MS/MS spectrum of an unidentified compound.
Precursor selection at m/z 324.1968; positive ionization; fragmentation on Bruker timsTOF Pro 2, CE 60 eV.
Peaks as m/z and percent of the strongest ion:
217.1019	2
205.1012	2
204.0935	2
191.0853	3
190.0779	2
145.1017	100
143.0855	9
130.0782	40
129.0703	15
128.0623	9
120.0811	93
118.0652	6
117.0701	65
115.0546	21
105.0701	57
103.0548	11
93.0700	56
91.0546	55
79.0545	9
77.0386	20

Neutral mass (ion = [M+H]+): 324.1968 - 1.0073 = 323.1895 Da.
Taking C21H25NO2 from the 21 candidates at 10 ppm (+3.1 ppm error, RDBE 10).
Major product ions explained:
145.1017 C11H13+, loss of C10H13NO2
130.0782 C10H10+, loss of C11H16NO2
120.0811 C8H10N+, loss of C13H16O2
117.0701 C9H9+, loss of C12H17NO2
105.0701 C8H9+, loss of C13H17NO2
93.0700 C7H9+, loss of C14H17NO2
91.0546 C7H7+, loss of C14H19NO2; benzyl/tropylium
Conclusion: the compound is COCc1ccccc1CNC(=O)Cc1ccc2c(c1)CCCC2, formula C21H25NO2.
